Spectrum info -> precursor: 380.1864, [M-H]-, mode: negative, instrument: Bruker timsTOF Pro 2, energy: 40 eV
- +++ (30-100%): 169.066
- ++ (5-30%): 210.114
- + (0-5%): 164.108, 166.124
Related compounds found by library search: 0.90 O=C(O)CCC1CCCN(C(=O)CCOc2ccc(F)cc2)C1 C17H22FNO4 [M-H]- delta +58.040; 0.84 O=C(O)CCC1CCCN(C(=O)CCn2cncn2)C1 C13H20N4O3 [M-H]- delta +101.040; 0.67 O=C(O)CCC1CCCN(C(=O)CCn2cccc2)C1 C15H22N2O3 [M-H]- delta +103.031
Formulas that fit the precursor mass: C15H31N3O6S (+0.8 ppm), C23H27NO4 (-0.9 ppm), C18H36ClNOS2 (+2.6 ppm), C23H28ClN3 (-9.2 ppm); 56 CHNOPSFCl formulas within 10 ppm
Proposed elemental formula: C23H27NO4
Annotation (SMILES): O=C(O)CCC1CCCN(C(=O)CCOc2ccccc2-c2ccccc2)C1
